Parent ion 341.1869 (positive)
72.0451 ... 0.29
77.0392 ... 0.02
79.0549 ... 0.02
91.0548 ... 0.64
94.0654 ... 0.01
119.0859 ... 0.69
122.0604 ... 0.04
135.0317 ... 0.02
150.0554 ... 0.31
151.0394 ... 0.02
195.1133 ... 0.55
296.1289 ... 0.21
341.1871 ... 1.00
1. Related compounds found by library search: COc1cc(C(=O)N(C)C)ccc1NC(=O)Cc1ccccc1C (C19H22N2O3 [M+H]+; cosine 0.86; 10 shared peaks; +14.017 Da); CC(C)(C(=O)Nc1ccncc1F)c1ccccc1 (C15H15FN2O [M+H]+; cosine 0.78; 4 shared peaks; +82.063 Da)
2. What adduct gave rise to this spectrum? [M+H]+
3. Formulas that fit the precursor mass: C13H30ClN4O2P (+0.4 ppm), C10H25FN8O2S (-2.6 ppm), C20H24N2O3 (+2.7 ppm), C15H33ClN2S2 (+6.6 ppm); 42 CHNOPSFCl formulas within 10 ppm
4. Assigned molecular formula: C20H24N2O3
5. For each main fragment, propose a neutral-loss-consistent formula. 296.1289 C18H18NO3+; 195.1133 C10H15N2O2+; 150.0554 C8H8NO2+; 122.0604 C7H8NO+; 119.0859 C9H11+; 91.0548 C7H7+; 72.0451 C3H6NO+
6. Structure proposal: N(C)(C)C(=O)c1ccc(NC(=O)C(C)(C)c2ccccc2)c(OC)c1
7. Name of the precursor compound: 3-methoxy-N,N-dimethyl-4-(2-methyl-2-phenylpropanamido)benzamide
8. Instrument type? Bruker timsTOF Pro 2
9. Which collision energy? stepped 20/40/60 eV
